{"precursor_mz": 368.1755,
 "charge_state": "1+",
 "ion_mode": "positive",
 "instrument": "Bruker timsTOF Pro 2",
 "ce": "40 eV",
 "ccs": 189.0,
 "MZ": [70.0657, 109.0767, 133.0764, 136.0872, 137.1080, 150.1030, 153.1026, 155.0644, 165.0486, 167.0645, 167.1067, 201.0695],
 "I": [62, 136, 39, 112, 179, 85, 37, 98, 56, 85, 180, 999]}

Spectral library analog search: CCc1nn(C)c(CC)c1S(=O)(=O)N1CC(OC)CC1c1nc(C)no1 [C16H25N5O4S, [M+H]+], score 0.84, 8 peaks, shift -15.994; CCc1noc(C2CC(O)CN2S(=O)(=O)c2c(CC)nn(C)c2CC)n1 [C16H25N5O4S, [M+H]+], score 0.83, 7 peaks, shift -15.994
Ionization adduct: [M+H]+
Possible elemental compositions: C16H25N5O3S (+1.1 ppm), C16H23ClFN7 (-1.4 ppm), C17H18FN9 (+3.6 ppm), C21H25N3OS (-9.8 ppm); 58 CHNOPSFCl formulas within 10 ppm
Predicted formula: C16H25N5O3S
Formula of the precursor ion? C16H26N5O3S+
Assigned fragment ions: 201.0695 C8H13N2O2S+, 137.1080 C8H13N2+, 109.0767 C6H9N2+
Functional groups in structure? sulfonamide, pyrazole
Proposed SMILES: CCc1nn(C)c(CC)c1S(=O)(=O)NC1CCOC1c1cnn(C)c1
